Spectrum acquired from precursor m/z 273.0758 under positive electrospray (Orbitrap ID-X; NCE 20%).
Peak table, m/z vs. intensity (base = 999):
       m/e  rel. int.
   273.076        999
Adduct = [M+H]+
Formula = C15H12O5
